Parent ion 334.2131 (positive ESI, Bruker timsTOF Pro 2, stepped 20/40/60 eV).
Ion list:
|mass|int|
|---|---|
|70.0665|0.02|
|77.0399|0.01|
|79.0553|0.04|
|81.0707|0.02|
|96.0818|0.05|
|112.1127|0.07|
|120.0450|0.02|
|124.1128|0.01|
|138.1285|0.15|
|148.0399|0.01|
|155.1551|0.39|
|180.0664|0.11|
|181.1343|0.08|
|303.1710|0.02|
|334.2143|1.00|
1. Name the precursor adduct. [M+H]+
2. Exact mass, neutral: 333.2052
3. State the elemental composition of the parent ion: C18H28N3O3+
4. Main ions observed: 180.0664 C9H10NO3+, 155.1551 C9H19N2+, 138.1285 C9H16N+
5. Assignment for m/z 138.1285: C9H16N+
6. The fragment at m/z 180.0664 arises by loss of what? C9H18N2
7. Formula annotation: C18H27N3O3
8. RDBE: 7
9. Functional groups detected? ester; amide; methoxy; tertiary amine; piperidine
10. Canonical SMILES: COC(=O)c1c(C)[nH]c(C(=O)NC2CC3CCCC(C2)N3C)c1C
